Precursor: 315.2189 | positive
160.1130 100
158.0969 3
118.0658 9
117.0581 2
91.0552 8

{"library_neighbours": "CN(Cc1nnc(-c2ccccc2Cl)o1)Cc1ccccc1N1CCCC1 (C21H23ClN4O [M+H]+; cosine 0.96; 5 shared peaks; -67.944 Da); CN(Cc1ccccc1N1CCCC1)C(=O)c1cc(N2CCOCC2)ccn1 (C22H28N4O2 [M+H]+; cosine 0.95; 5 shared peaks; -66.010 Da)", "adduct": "[M+H]+", "neutral_mass": "314.2107", "formula": "C18H26N4O", "diagnostic_ions": "91.0552 = benzyl/tropylium", "groups": "tertiary amine, aniline nitrogen, benzene ring, pyrrolidine", "smiles": "CCc1nnc(C(C)N(C)Cc2ccccc2N2CCCC2)o1", "instrument": "Bruker timsTOF Pro 2", "collision_energy": "20/40/60 eV combined", "ccs": "173.4"}
